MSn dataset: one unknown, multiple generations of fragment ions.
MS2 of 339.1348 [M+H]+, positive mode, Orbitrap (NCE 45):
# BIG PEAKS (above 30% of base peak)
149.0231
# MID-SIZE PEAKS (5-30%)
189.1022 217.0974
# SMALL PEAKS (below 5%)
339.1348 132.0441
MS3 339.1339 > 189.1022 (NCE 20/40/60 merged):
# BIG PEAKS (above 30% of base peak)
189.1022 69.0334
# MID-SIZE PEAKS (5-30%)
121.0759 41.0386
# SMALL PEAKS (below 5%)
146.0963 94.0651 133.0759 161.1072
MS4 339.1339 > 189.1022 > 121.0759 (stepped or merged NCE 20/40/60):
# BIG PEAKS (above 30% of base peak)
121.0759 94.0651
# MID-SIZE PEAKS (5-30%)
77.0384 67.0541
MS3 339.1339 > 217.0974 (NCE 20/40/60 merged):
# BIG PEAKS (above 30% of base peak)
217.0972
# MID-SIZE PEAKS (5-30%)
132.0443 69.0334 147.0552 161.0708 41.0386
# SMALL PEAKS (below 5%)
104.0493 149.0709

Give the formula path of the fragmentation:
C19H19N2O4+ -(C8H6O3)-> C11H13N2O+ -(C4H4O)-> C7H9N2+
C19H19N2O4+ -(C7H6O2)-> C12H13N2O2+
Formula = C19H18N2O4
Smiles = Cc1cc(NC(=O)c2ccc3c(c2)OCO3)ccc1N1CCCC1=O
